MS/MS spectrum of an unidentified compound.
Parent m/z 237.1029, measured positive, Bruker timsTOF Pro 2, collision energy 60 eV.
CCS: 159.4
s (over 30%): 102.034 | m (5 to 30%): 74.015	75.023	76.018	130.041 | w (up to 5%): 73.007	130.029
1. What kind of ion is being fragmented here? [M+H]+
2. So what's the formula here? C15H12N2O
3. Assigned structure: Cc1ccc(NC(=O)c2cccc(C#N)c2)cc1
